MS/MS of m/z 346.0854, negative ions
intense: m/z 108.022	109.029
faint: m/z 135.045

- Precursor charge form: [M-H]-
- Neutral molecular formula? C18H18ClNO4
- Precursor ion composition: C18H17ClNO4-
- Peak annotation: 109.029 C6H5O2-
- Double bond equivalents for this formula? 10
- What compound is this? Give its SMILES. CN(Cc1c(Cl)cccc1C(=O)O)CC1COc2ccccc2O1
- MS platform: Bruker timsTOF Pro 2
- Energy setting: 40 eV
- Collision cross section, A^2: 259.4
